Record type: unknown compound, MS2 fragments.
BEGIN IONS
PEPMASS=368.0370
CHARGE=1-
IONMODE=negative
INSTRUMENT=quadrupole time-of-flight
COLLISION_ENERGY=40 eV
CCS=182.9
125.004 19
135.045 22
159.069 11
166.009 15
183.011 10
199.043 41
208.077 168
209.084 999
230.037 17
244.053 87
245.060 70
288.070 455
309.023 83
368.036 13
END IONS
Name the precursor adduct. [M-H]-
What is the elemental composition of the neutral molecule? C16H16ClNO5S
2D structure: COc1cc(C)c(S(=O)(=O)Nc2ccc(Cl)c(C(=O)O)c2)cc1C
